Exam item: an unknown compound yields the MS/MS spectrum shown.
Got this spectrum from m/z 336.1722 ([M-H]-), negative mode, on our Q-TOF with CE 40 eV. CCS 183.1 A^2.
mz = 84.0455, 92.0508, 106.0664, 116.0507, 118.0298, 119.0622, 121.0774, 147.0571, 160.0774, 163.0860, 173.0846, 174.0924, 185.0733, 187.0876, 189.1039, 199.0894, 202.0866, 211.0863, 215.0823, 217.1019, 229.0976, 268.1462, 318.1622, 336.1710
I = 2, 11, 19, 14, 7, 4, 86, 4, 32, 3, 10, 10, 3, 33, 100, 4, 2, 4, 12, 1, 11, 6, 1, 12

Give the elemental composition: C20H23N3O2. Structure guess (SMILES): Cc1ccccc1NCC(=O)NCc1cccc(NC(=O)C2CC2)c1.
